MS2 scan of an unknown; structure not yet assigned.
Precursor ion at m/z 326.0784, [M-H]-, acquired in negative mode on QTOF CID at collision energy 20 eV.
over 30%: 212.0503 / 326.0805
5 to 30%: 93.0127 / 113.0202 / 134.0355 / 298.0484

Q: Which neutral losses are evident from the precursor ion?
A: C2H4 (ethylene) to 298.0484
Q: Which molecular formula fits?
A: C14H15F2N3O2S
Q: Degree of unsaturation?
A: 8
Q: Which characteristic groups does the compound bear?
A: sulfonamide, benzene ring, pyrazole, aryl fluoride
Q: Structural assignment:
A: Cn1nccc1S(=O)(=O)NC1(c2c(F)cccc2F)CCC1
Q: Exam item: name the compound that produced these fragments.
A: N-[1-(2,6-difluorophenyl)cyclobutyl]-1-methyl-1H-pyrazole-5-sulfonamide
